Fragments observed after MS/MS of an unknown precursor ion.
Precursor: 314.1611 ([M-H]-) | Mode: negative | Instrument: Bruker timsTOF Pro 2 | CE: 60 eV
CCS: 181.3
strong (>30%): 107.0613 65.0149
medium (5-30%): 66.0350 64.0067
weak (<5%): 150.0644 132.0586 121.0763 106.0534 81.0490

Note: [M-H]- assumed; M = 314.1611 + 1.0073 = 315.1684 Da.
24 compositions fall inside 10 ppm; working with C16H21N5O2 (-3.6 ppm; RDBE 9).
Candidate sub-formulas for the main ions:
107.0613 C6H7N2-, loss of C10H13N3O2
66.0350 C4H4N-, loss of C12H16N4O2
65.0149 C3HN2-, loss of C13H19N3O2
64.0067 C3N2-, loss of C13H20N3O2
Fragmentation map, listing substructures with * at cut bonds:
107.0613 *c1cc(C2CC2)[nH]n1
Structure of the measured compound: 5-cyclopropyl-N-{[(2R,3S)-2-(1-methyl-1H-pyrazol-5-yl)oxolan-3-yl]methyl}-1H-pyrazole-3-carboxamide, C16H21N5O2, Cn1nccc1C1OCCC1CNC(=O)c1cc(C2CC2)[nH]n1.
FYI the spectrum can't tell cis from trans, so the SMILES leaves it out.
